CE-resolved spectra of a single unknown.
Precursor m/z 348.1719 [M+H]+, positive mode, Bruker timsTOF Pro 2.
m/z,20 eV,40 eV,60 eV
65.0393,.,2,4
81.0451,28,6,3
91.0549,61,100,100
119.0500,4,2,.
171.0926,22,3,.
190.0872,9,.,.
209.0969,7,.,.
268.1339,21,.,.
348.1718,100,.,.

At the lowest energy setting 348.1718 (C21H22N3O2+) is the base peak; at the highest, 91.0549 (C7H7+) is.
- Which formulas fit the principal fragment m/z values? 171.0926 C11H11N2+; 91.0549 C7H7+; 81.0451 C4H5N2+
- Formula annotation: C21H21N3O2
- Proposed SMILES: c1c(CN(C)C(=O)C2Cc3ccccc3O2)cnn1Cc1ccccc1
